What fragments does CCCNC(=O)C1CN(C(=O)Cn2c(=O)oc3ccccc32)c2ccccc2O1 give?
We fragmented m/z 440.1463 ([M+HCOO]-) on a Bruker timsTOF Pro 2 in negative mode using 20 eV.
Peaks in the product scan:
#1 134.058 [59]
#2 148.038 [119]
#3 148.040 [53] C8H6NO2-
#4 161.039 [29]
#5 191.046 [422] C9H7N2O3-
#6 219.112 [273]
#7 219.120 [109]
#8 285.090 [59] C15H13N2O4-
#9 285.110 [47]
#10 309.090 [247]
#11 394.143 [1000] C21H20N3O5-
#12 395.139 [178]
Ion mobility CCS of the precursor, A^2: 204.6
